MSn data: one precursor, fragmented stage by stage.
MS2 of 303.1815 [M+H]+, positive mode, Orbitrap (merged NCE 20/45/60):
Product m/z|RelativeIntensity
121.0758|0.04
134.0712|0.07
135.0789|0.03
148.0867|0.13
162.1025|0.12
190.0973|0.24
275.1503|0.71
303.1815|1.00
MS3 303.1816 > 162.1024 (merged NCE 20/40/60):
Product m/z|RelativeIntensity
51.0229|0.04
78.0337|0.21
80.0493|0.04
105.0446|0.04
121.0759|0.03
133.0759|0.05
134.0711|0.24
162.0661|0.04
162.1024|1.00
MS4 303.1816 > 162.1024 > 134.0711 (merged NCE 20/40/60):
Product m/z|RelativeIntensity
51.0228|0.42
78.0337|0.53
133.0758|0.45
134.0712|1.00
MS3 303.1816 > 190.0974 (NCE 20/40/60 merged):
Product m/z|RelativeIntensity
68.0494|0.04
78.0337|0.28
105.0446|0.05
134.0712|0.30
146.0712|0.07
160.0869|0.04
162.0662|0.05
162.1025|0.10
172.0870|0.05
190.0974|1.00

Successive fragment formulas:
C16H23N4O2+ -(C7H11NO2)-> C9H12N3+ -(C2H4)-> C7H8N3+
C16H23N4O2+ -(C6H11NO)-> C10H12N3O+
Formula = C16H22N4O2
Smiles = O=C(NC1CC1)C1CN(c2cc(C3CCC3)ncn2)CCO1
